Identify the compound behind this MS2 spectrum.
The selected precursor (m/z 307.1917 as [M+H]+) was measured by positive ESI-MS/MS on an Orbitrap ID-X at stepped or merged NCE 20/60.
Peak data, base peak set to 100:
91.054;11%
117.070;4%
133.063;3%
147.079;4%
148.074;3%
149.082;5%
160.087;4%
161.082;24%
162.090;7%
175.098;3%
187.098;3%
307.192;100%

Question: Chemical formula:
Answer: C19H22N4
Question: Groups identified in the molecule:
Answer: aniline nitrogen, benzene ring, pyridine, piperidine, imidazole
Question: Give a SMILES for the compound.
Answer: Cn1c(N2CCC(Cc3ccccc3)CC2)nc2cccnc21
